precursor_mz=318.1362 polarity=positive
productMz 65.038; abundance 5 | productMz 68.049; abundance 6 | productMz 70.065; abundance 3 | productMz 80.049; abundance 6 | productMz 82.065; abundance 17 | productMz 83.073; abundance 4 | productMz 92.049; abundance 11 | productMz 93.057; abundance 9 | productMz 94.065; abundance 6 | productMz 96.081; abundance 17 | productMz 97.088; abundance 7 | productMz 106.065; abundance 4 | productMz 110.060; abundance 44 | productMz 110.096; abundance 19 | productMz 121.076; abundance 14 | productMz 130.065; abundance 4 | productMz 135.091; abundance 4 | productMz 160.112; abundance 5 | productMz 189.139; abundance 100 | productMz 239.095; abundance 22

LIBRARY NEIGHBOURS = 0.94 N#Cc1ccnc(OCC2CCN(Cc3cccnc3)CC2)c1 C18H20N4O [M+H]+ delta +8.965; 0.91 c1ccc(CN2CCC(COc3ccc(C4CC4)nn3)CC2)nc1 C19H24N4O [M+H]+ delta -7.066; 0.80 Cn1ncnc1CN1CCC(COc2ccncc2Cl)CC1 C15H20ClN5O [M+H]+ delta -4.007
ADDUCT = [M+H]+
FORMULA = C17H20ClN3O
FRAGMENTS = 239.095 C12H16ClN2O+, 189.139 C12H17N2+, 110.060 C6H8NO+
SMILES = Clc1cnccc1OCC1CCN(Cc2ccccn2)CC1
INSTRUMENT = Orbitrap ID-X
COLLISION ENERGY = NCE 60
